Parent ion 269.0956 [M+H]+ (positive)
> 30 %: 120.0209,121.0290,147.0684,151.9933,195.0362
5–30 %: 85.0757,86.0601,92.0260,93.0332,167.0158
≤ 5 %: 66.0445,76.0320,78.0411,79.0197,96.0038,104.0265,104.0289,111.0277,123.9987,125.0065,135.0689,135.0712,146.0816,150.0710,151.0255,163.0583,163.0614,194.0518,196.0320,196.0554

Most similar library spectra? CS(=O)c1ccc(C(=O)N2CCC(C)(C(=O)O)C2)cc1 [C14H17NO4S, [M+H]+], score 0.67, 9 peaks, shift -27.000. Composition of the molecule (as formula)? C12H16N2O3S. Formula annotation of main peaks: 195.0362 C9H9NO2S+; 151.9933 C7H4O2S+; 147.0684 C9H9NO+. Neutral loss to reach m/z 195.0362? C3H8NO. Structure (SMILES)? CS(=O)c1ccc(C(=O)NCCNC(C)=O)cc1. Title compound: N-{2-[(4-methanesulfinylphenyl)formamido]ethyl}acetamide. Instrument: Bruker timsTOF Pro 2. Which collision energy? 40 eV. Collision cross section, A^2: 164.9.
